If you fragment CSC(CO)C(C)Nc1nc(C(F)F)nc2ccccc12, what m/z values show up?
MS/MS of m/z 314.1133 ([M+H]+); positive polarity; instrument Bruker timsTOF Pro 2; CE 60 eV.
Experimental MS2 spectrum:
# INTENSE
75.027,129.046
# MODERATE
102.034,196.068
# FAINT
77.022,84.081,89.043,91.055,115.054,128.051,155.061
